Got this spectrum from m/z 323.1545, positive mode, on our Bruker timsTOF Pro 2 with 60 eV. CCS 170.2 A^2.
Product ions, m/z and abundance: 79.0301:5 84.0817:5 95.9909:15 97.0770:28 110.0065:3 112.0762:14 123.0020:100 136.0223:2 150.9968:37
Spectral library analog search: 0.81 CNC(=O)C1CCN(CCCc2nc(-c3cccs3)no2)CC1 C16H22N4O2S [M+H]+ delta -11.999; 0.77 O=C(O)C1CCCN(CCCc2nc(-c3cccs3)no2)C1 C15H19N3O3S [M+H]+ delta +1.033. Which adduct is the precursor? [M+H]+. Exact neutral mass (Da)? 322.1463. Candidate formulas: C15H22N4O2S (+2.7 ppm), C17H23ClN2O2 (+7.5 ppm), C16H23N2O3P (+8.1 ppm), C12H18N8O3 (-9.2 ppm); 39 CHNOPSFCl formulas within 10 ppm. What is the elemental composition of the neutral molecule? C15H22N4O2S. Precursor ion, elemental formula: C15H23N4O2S+. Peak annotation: 150.9968 C6H3N2OS+; 123.0020 C5H3N2S+; 112.0762 C6H10NO+; 97.0770 C5H9N2+; 79.0301 C4H3N2+. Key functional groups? alcohol, tertiary amine, piperazine, thiophene. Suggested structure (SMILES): OCCN1CCN(CCCc2nc(-c3cccs3)no2)CC1.
